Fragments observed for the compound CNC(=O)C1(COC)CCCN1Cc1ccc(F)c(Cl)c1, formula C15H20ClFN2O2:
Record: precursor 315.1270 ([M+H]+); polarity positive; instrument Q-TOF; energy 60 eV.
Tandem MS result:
|| Peak m/z || int || assignment ||
|| 143.007 || 100 || C7H5ClF+ ||
|| 116.991 || 5 ||  ||
|| 108.038 || 7 || C7H5F+ ||
|| 107.030 || 12 || C7H4F+ ||
Collision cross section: 172.1
